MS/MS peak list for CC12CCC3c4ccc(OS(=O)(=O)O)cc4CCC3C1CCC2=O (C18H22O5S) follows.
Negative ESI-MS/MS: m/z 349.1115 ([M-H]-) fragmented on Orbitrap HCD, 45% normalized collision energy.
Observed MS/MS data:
# big peaks, > 30 %
269.1537
# mid-size peaks, 5–30 %
79.9571,349.1101,80.9649
